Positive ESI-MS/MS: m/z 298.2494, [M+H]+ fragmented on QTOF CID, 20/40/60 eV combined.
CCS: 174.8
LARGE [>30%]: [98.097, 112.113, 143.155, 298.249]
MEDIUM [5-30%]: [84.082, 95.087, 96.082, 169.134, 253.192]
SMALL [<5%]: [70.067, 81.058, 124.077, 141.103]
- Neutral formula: C16H31N3O2
- Give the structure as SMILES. CN(CC1(N(C)C)CCC1)C(=O)NC1CCCC1CCO
- Identify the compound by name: 3-{[1-(dimethylamino)cyclobutyl]methyl}-1-[2-(2-hydroxyethyl)cyclopentyl]-3-methylurea
